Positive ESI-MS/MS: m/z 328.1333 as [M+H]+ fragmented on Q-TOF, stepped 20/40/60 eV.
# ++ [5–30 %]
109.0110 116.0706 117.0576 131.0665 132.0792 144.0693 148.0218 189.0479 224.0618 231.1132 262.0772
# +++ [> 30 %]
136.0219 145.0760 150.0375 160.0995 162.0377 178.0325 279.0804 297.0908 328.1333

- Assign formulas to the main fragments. 297.0908 C13H17N2O4S+; 279.0804 C13H15N2O3S+; 178.0325 C9H8NOS+; 150.0375 C8H8NS+; 136.0219 C7H6NS+
- Neutral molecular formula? C14H21N3O4S
- Sum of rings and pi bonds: 6
- Which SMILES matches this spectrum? c1ccc(S(=O)(=O)NC)c(N2CCN(CC(=O)OC)CC2)c1
